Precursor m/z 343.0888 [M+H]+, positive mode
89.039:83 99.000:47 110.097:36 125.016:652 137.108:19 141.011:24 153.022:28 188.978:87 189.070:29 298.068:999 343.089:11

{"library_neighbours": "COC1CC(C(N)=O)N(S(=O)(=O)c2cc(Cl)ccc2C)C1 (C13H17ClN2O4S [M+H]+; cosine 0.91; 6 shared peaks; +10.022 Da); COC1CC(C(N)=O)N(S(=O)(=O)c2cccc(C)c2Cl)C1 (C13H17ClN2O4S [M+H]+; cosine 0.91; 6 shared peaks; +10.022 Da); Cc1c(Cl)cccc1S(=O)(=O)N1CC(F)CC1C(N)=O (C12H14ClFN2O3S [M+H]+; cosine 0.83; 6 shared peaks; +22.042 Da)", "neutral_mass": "342.0805", "candidate_formulas": "C10H16F2N4O5S (+1.7 ppm), C15H19ClN2O3S (+3.0 ppm), C16H12ClFN6 (+5.6 ppm), C16H20ClO4P (+8.0 ppm); 102 CHNOPSFCl formulas within 10 ppm", "formula": "C15H19ClN2O3S", "smiles": "Cc1cccc(Cl)c1S(=O)(=O)N1CC2CCCC2C1C(N)=O", "instrument": "Bruker timsTOF Pro 2", "collision_energy": "20/40/60 eV combined", "ccs": "168.1"}
